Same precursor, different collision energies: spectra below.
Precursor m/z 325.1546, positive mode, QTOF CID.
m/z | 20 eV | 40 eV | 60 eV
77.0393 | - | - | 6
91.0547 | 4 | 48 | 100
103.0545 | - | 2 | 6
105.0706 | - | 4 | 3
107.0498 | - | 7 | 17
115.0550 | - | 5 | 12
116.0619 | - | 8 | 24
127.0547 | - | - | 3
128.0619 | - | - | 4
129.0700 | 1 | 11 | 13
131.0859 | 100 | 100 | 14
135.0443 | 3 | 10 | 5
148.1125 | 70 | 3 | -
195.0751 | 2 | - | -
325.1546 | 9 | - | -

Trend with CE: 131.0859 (C10H11+) dominant early, 91.0547 (C7H7+) dominant late.
Adduct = [M+H]+
Formula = C19H20N2O3
Smiles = O=C(NCc1ccc(C(=O)O)cc1)NCC1CC1c1ccccc1
Name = 4-{[({[(1S,2S)-2-phenylcyclopropyl]methyl}carbamoyl)amino]methyl}benzoic acid
